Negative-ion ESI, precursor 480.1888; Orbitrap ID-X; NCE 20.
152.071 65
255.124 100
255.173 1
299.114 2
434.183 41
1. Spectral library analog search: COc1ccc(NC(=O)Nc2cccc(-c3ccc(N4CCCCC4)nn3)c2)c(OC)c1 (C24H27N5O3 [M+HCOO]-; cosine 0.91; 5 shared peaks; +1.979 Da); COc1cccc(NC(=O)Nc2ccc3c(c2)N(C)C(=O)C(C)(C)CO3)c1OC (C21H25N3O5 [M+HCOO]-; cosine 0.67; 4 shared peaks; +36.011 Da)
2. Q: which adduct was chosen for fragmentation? [M+HCOO]-
3. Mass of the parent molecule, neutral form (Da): 435.1907
4. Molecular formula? C23H25N5O4
5. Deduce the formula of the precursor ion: C24H26N5O6-
6. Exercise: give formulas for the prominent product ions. 434.183 C23H24N5O4-, 255.124 C14H15N4O-, 152.071 C8H10NO2-
7. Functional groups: methoxy, urea, benzene ring, morpholine
8. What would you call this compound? 3-(3,5-DIMETHOXYPHENYL)-1-{3-[6-(MORPHOLIN-4-YL)PYRIDAZIN-3-YL]PHENYL}UREA
9. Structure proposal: COc1cc(NC(=O)Nc2cccc(-c3ccc(N4CCOCC4)nn3)c2)cc(OC)c1
